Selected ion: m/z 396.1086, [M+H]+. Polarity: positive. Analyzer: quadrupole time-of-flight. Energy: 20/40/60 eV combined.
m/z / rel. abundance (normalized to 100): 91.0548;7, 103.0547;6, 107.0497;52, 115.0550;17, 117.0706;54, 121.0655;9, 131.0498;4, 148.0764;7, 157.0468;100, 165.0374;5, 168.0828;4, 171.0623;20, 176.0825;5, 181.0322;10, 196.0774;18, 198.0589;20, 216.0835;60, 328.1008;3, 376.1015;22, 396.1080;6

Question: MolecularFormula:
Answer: C19H19F2NO4S
Question: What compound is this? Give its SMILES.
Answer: O=C(CCc1ccc(OC(F)F)cc1)NC1CS(=O)(=O)Cc2ccccc21
